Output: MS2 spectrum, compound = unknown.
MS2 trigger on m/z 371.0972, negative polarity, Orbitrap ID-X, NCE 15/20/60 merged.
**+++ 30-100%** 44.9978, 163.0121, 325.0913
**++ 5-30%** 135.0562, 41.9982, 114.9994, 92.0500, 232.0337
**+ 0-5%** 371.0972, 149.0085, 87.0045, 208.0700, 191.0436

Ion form [M+HCOO]-; neutral M computed as 371.0972 - 44.9982 = 326.0990.
34 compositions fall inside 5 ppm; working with C14H13F3N4O2 (-0.2 ppm; RDBE 9).
Observed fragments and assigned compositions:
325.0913 C14H12F3N4O2-, loss of formic acid from the adduct (CH2O2)
232.0337 C8H5F3N3O2-, loss of C7H9NO2
163.0121 C5H2F3N2O-, loss of C10H12N2O3
135.0562 C7H7N2O-, loss of C8H7F3N2O3
92.0500 C6H6N-, loss of C9H8F3N3O4
41.9982 CNO-, loss of C14H14F3N3O3; cyanate
These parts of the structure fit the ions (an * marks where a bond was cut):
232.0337 *C(=O)NCCn1nc(C(F)(F)F)ccc1=O
163.0121 *n1nc(C(F)(F)F)ccc1=O
135.0562 *NC(=O)Nc1ccccc1
92.0500 *Nc1ccccc1
Correct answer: O=C(NCCn1nc(C(F)(F)F)ccc1=O)Nc1ccccc1 with formula C14H13F3N4O2
